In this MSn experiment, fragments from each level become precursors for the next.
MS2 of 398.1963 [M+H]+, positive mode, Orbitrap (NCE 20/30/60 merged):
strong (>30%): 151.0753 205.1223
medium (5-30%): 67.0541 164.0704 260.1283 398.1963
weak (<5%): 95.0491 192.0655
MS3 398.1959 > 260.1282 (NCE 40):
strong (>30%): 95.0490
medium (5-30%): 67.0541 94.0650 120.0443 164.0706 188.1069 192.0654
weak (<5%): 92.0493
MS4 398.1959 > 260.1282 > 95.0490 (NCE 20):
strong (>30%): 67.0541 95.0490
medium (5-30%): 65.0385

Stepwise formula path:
C23H28NO5+ -(C8H10O2)-> C15H18NO3+ -(C9H11NO2)-> C6H7O+
Based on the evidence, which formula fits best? C23H27NO5
Resolved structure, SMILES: C1CCCC1(C(=O)Nc1ccc(C(=O)OCC)cc1)c1ccc(OC)c(OC)c1
Substance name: ethyl 4-({[1-(3,4-dimethoxyphenyl)cyclopentyl]carbonyl}amino)benzoate
